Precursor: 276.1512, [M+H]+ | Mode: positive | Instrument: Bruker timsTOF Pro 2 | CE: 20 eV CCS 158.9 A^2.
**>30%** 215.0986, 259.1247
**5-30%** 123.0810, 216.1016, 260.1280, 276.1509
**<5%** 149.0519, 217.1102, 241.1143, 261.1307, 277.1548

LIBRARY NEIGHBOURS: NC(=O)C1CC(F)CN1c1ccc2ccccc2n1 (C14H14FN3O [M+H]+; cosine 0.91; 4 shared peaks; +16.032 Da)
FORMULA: C15H18FN3O
SMILES: N#Cc1c(F)cccc1N1CCCC(CC(N)=O)CC1
NAME: 2-[1-(2-cyano-3-fluorophenyl)azepan-4-yl]acetamide
